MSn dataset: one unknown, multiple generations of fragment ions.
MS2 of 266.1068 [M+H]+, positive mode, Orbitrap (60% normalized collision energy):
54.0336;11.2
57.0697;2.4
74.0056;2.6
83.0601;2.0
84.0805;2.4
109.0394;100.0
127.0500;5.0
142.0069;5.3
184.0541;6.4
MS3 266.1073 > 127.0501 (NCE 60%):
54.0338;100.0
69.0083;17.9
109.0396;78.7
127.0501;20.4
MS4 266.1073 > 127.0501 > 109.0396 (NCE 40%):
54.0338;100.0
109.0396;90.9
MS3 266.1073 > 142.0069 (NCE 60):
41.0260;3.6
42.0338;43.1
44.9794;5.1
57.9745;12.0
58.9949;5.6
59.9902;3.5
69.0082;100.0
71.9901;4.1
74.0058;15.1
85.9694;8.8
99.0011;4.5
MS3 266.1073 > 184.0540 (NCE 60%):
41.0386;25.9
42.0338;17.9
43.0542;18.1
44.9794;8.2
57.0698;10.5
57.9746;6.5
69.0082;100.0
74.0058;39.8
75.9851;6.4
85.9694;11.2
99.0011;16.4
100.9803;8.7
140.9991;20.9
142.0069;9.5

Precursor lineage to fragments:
C11H16N5OS+ -(C7H12N2)-> C4H4N3OS+
C11H16N5OS+ -(C4H6N2)-> C7H10N3OS+
FORMULA: C11H15N5OS
SMILES: CC(C)Cc1nnc(NC(=O)c2ccnn2C)s1
NAME: 1-methyl-N-[5-(2-methylpropyl)-1,3,4-thiadiazol-2-yl]-1H-pyrazole-5-carboxamide
